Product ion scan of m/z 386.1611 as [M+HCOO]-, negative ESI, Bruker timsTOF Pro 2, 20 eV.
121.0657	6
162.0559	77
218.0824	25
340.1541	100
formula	C20H23NO4
precursor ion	C21H24NO6-
groups	lactam, alcohol, benzene ring
smiles	c1cc(CC)cc(OCC(O)COc2ccc3c(c2)NC(=O)CC3)c1
name	7-[3-(3-ethylphenoxy)-2-hydroxypropoxy]-1,2,3,4-tetrahydroquinolin-2-one
